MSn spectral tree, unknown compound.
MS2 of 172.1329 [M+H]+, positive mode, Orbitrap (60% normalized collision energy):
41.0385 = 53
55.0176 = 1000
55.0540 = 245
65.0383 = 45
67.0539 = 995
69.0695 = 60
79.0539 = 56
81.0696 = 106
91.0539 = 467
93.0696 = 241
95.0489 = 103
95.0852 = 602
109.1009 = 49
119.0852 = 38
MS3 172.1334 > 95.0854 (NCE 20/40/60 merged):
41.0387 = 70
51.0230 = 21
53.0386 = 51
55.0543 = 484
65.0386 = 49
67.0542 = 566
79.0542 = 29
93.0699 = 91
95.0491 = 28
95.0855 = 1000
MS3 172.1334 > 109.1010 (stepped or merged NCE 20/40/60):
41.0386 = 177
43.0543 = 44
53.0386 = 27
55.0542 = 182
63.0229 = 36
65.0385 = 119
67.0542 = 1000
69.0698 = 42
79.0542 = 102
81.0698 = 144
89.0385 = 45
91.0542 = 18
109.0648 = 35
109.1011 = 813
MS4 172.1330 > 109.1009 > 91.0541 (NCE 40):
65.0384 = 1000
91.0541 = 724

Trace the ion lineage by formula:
C9H18NO2+ -(C2H7NO2)-> C7H11+
C9H18NO2+ -(CH5NO2)-> C8H13+ -(CH6)-> C7H7+
Formula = C9H17NO2
Class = Organic acids and derivatives > Carboxylic acids and derivatives > Amino acids, peptides, and analogues
Name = gabapentin
Smiles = C1CCCCC1(CN)CC(=O)O
